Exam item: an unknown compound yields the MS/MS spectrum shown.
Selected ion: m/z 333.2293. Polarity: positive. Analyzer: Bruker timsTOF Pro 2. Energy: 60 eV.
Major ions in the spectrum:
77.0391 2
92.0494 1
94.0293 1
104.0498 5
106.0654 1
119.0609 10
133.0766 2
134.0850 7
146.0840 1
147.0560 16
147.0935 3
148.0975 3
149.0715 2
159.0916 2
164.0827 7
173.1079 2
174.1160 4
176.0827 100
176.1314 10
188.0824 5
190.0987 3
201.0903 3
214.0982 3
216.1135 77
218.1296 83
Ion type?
[M+H]+
Molecular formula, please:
C18H28N4O2
Key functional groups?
alcohol; aniline nitrogen; urea; pyridine; pyrrolidine
Structure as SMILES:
N(Cc1cc(C)nc(N2CCCC2)c1)C(=O)N1CCC(O)C1(C)C
